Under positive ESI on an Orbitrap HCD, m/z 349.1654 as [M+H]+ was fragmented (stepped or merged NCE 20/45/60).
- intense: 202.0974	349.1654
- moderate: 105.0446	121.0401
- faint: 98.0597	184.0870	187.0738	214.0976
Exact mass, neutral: 348.1586. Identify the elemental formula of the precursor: C20H21N4O2+. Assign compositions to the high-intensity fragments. 214.0976 C12H12N3O+, 202.0974 C11H12N3O+, 187.0738 C10H9N3O+, 184.0870 C11H10N3+, 121.0401 C6H5N2O+, 105.0446 C6H5N2+. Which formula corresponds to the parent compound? C20H20N4O2. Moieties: amide, benzene ring, pyridine, pyrimidine. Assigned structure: CCc1cc(=O)n(CC(=O)Nc2ccccc2C)c(-c2ccncc2)n1.
